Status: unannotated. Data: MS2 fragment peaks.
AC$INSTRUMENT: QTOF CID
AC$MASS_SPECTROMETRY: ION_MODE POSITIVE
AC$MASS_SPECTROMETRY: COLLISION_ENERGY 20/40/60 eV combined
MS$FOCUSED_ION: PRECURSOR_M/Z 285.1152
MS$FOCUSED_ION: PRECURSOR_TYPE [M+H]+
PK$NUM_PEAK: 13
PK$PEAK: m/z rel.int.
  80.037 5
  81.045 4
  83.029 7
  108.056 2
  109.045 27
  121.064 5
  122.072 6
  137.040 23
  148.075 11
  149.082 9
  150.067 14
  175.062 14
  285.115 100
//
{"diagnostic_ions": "109.045 = fluorobenzyl", "formula": "C15H13FN4O", "rdbe": "11", "smiles": "Cc1nc2ccc(NC(=O)c3ccc(F)c(C)c3)cn2n1"}
